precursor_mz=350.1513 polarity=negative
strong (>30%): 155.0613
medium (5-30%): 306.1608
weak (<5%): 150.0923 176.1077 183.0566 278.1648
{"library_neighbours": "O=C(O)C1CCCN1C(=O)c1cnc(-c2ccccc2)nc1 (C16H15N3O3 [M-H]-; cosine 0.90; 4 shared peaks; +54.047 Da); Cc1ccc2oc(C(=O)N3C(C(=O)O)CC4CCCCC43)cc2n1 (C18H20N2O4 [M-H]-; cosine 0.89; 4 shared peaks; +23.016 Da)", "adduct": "[M-H]-", "candidate_formulas": "C20H21N3O3 (+0.8 ppm), C15H22ClN7O (+3.2 ppm), C14H23F2N3O5 (-5.7 ppm), C13H26FN5OS2 (+6.5 ppm), C18H20F3N3O (+7.8 ppm); 53 CHNOPSFCl formulas within 10 ppm", "formula": "C20H21N3O3", "fragments": "306.1608 C19H20N3O-, 183.0566 C11H7N2O-, 155.0613 C10H7N2-", "groups": "carboxylic acid, amide, benzene ring, pyrrolidine, pyrimidine", "name": "1-(2-phenylpyrimidine-5-carbonyl)-octahydro-1H-indole-2-carboxylic acid", "smiles": "O=C(O)C1CC2CCCCC2N1C(=O)c1cnc(-c2ccccc2)nc1", "instrument": "Bruker timsTOF Pro 2", "collision_energy": "40 eV", "ccs": "190.8"}
